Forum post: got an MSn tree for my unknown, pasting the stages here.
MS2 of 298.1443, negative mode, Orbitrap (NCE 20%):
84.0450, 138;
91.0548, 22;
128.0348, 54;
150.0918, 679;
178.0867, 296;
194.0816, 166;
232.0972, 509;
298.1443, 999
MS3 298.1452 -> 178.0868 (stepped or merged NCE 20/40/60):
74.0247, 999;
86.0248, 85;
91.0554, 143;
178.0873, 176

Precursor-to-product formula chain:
C18H20NO3- -(C8H8O)-> C10H12NO2-
ADDUCT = [M-H]-
FORMULA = C18H21NO3
SMILES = O=C(O)CN(CCc1ccccc1)C(=O)C1CC2C=CC1C2
NAME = 2-(1-{bicyclo[2.2.1]hept-5-en-2-yl}-N-(2-phenylethyl)formamido)acetic acid
